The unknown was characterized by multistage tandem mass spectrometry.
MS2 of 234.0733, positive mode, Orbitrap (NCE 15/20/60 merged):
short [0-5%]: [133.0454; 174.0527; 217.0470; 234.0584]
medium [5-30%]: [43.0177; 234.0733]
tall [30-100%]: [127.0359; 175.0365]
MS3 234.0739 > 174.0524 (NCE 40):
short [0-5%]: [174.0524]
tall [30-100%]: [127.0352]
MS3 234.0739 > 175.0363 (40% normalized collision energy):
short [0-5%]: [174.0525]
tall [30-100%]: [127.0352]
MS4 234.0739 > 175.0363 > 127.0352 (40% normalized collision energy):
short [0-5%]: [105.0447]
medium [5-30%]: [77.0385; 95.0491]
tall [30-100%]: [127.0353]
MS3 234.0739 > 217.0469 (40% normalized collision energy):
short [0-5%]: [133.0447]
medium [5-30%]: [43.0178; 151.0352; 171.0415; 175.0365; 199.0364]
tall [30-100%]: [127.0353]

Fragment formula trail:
C10H11F3NO2+ -(C2H4O2)-> C8H7F3N+
C10H11F3NO2+ -(C2H5NO)-> C8H6F3O+ -(CHFO)-> C7H5F2+
C10H11F3NO2+ -(H3N)-> C10H8F3O2+
1. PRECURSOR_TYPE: [M+H]+
2. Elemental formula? C10H10F3NO2
3. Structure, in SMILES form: FC(F)(F)c1ccc(C(N)CC(=O)O)cc1
